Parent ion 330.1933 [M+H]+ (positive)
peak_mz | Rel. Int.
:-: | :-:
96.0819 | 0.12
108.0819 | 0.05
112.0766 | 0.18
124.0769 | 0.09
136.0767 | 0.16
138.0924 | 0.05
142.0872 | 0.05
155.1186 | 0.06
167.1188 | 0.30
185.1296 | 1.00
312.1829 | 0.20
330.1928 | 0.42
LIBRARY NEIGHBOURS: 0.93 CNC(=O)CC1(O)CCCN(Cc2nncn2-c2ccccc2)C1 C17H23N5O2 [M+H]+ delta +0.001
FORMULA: C17H23N5O2
NEUTRAL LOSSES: H2O (water) to 312.1829
SMILES: CNC(=O)CC1(O)CCCN(Cc2ncnn2-c2ccccc2)C1
NAME: 2-{3-hydroxy-1-[(1-phenyl-1H-1,2,4-triazol-5-yl)methyl]piperidin-3-yl}-N-methylacetamide
INSTRUMENT: Bruker timsTOF Pro 2
COLLISION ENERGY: stepped 20/40/60 eV
CCS: 178.3
